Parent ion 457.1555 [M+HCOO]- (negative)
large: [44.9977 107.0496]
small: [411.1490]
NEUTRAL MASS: 412.1569
FORMULA: C21H24N4O3S
PRECURSOR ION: C22H25N4O5S-
FRAGMENTS: 411.1490 C21H23N4O3S-, 107.0496 C7H7O-
SMILES: COc1ccc(CNC(=O)CSc2nnc(COc3ccccc3C)n2C)cc1
INSTRUMENT: Orbitrap ID-X
COLLISION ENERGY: NCE 20
